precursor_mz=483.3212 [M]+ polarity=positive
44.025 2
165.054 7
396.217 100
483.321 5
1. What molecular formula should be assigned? C29H43N2O4+
2. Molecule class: Anilides
3. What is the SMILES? CCCCCCCCOc1ccccc1C(=O)Nc1ccc(C(=O)OCC[N+](C)(CC)CC)cc1
4. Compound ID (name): Otilonium
5. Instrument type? Orbitrap ID-X
6. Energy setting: 30% (normalized)
